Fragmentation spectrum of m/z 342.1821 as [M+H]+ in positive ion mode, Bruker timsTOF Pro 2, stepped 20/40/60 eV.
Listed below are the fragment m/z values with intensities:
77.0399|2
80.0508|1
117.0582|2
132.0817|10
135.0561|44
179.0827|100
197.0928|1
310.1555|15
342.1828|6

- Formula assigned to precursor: C19H24N3O3+
- What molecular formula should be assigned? C19H23N3O3
- Unsaturation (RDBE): 10
- Substructure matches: amide; methoxy; benzene ring; pyrazole
- Resolved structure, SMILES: COC1(c2ccccc2)CN(C(=O)c2n[nH]c3c2CC(C)OC3C)C1
